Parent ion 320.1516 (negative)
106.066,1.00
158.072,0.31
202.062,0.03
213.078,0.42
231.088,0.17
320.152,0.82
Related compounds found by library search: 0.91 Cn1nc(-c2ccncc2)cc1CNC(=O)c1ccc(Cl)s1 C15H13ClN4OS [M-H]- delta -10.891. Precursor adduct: [M-H]-. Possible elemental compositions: C10H20F5N5O (+0.2 ppm), C18H19N5O (-0.3 ppm), C14H24FNO6 (+0.3 ppm); 13 CHNOPSFCl formulas within 5 ppm. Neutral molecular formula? C18H19N5O. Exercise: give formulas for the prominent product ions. 213.078 C11H9N4O-; 158.072 C9H8N3-; 106.066 C7H8N-. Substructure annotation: urea; benzene ring; pyridine; pyrazole. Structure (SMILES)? Cc1ccccc1NC(=O)NCc1cc(-c2ccncc2)nn1C. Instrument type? Orbitrap ID-X. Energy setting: 15% (normalized).
